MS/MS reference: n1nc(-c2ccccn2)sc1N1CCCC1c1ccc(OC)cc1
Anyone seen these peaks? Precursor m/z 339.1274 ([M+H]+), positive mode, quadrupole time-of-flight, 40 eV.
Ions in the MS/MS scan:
High: 91.0556,146.0736,161.0970,231.0708
Mid: 119.0502,121.0658,129.0709,191.0395
